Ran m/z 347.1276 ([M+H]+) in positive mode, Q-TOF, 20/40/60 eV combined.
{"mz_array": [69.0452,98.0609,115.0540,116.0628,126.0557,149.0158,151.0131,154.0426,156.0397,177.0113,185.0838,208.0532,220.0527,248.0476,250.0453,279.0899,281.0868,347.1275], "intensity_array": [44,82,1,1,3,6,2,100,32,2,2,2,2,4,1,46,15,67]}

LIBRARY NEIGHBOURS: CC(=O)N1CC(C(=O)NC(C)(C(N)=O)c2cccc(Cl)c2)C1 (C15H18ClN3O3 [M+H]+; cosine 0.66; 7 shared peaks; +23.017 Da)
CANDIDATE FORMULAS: C22H18O4 (-0.5 ppm), C17H19ClN4O2 (+1.9 ppm), C20H23FS2 (-6.3 ppm), C11H26N2O6S2 (-8.4 ppm); 89 CHNOPSFCl formulas within 10 ppm
FORMULA: C17H19ClN4O2
RDBE: 10
GROUPS: amide, lactam, benzene ring, imidazole, aryl chloride
SMILES: CN1C(=O)CC(C(=O)NCCn2ccnc2)C1c1cccc(Cl)c1
